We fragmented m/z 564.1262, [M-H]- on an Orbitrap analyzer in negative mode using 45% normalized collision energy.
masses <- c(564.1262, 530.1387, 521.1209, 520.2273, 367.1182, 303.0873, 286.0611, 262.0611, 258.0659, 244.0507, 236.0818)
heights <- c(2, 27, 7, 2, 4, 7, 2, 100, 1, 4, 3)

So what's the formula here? C29H23N7O2S2
What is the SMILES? O=C(c1ccccc1)c1ccc2nc(NC(=O)c3csc(C4CCN(c5ncnc6ccsc56)CC4)n3)[nH]c2c1
